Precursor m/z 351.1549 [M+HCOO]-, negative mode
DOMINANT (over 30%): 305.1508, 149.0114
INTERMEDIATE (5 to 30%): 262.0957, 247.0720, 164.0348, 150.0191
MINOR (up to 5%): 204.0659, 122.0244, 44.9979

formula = C16H22N2O4
fragments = 305.1508 C16H21N2O4-, 247.0720 C12H11N2O4-, 164.0348 C8H6NO3-
smiles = COc1cc(NC(=O)C2CCCC(=O)N2)ccc1OC(C)C
instrument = Orbitrap ID-X
collision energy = NCE 15/20/60 merged
